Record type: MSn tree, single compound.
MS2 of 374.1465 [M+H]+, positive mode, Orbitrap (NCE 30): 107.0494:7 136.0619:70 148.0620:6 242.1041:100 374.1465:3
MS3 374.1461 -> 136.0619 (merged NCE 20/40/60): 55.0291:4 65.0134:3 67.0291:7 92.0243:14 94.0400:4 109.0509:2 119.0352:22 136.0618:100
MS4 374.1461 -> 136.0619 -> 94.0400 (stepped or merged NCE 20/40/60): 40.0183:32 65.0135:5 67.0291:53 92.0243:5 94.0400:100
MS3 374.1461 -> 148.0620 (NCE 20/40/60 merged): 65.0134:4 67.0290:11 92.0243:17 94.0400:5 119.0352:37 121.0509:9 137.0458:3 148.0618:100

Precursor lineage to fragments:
C17H20N5O5+ -(C12H14O5)-> C5H6N5+ -(CH2N2)-> C4H4N3+
C17H20N5O5+ -(C11H14O5)-> C6H6N5+
Question: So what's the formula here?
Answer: C17H19N5O5
Question: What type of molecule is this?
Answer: Nucleosides, nucleotides, and analogues / Purine nucleosides
Question: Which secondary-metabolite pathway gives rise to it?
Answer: Carbohydrates / Nucleosides / Purine nucleos(t)ides
Question: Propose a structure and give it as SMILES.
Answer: OCC1OC(n2cnc3c(NCc4ccc(O)cc4)ncnc32)C(O)C1O
Question: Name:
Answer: N6-(4-Hydroxybenzyl)-adenosine
